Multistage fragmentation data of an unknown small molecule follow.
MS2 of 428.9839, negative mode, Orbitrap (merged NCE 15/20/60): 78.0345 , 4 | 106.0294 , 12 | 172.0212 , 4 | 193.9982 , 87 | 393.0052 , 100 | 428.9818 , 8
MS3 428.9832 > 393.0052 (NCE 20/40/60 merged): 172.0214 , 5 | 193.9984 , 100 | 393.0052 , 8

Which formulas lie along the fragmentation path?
C15H8Cl2F5N2O3- -(ClH)-> C15H7ClF5N2O3-
Q: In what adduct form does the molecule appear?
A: [M+Cl]-
Q: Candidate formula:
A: C15H8ClF5N2O3
Q: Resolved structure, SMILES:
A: O=C(Nc1ccc2c(c1)OC(F)(F)O2)Nc1ccc(Cl)c(C(F)(F)F)c1
